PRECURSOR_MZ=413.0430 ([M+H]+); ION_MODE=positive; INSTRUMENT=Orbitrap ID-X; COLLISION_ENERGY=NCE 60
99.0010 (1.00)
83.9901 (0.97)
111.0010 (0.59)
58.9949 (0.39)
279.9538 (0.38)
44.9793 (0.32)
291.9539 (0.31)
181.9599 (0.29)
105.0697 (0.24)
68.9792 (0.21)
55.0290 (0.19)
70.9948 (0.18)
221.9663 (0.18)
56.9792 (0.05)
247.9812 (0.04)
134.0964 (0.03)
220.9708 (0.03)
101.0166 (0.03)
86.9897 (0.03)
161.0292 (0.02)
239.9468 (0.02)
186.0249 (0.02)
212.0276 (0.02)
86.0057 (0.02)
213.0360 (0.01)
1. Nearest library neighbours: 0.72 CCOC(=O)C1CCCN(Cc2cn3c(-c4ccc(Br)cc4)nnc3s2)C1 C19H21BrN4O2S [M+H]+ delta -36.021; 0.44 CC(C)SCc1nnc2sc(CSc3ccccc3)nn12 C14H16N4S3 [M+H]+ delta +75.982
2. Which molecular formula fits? C19H17BrN4S
3. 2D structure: Brc1ccc(-c2nnc3sc(CNCCc4ccccc4)cn23)cc1
